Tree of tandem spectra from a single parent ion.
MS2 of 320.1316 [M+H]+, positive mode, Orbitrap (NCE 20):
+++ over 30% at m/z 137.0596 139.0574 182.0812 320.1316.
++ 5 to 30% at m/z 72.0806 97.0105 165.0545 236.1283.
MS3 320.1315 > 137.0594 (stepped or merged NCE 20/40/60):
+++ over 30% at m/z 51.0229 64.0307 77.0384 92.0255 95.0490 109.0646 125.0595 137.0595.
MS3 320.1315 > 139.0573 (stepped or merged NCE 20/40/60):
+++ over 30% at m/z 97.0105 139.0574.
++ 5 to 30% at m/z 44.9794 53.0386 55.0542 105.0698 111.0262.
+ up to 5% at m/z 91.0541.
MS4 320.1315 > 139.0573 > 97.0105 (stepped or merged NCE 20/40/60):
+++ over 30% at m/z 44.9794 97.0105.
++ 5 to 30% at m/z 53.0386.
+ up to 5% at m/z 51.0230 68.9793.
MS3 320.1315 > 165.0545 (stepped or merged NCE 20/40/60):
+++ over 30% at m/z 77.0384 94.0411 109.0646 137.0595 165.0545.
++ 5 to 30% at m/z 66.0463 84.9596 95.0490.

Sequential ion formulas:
C17H22NO3S+ -(C9H13NOS)-> C8H9O2+
C17H22NO3S+ -(C9H11NO3)-> C8H11S+ -(C3H6)-> C5H5S+
C17H22NO3S+ -(C8H13NS)-> C9H9O3+
Neutral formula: C17H21NO3S. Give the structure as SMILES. COc1ccc(OCC(=O)NCC(C)(C)c2ccsc2)cc1.
